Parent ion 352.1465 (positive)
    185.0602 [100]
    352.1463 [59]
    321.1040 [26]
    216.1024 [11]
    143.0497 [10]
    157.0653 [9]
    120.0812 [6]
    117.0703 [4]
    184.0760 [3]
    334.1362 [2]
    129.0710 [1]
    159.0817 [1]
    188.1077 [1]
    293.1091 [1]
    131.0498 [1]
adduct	[M+H]+
candidate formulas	C20H18FN3O2 (+2.6 ppm), C12H23ClFN7S (-4.5 ppm), C17H19F6N (-8.4 ppm); 67 CHNOPSFCl formulas within 10 ppm
formula	C20H18FN3O2
precursor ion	C20H19FN3O2+
groups	lactam, benzene ring, aryl fluoride
smiles	CN1C(=O)CCC(c2nc(-c3ccc(F)cc3)no2)C1c1ccccc1
instrument	Bruker timsTOF Pro 2
collision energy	20 eV
ccs	187.7
